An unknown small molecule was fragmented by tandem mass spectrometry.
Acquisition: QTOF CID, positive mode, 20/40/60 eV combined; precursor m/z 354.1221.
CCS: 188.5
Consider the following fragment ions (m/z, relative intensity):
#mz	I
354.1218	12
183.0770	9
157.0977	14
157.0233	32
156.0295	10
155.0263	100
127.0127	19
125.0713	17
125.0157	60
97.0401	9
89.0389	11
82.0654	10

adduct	[M+H]+
precursor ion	C16H21ClN3O4+
fragments	155.0263 C8H8ClO+; 125.0713 C6H9N2O+; 125.0157 C7H6Cl+
formula	C16H20ClN3O4
groups	lactam, methoxy, urea, benzene ring, piperidine, aryl chloride
smiles	COc1ccc(Cl)cc1CNC(=O)N1CCC2(CC1)NC(=O)CO2
